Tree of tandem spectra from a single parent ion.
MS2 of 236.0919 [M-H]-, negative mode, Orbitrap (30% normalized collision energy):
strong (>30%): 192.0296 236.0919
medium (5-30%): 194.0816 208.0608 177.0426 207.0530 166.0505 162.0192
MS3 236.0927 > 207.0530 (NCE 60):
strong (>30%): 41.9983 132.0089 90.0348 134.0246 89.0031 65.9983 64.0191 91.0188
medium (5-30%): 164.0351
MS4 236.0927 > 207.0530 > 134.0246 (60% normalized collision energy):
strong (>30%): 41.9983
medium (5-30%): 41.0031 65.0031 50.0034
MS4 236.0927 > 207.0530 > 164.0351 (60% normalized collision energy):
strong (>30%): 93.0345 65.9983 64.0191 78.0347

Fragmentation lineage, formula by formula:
C12H14NO4- -(C2H5)-> C10H9NO4- -(C3H5O2)-> C7H4NO2-
C12H14NO4- -(C2H5)-> C10H9NO4- -(C2H3O)-> C8H6NO3-
Q: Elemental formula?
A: C12H15NO4
Q: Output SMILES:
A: CCOc1cc(NC(C)=O)ccc1C(=O)OC
Q: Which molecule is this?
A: Ethopabate
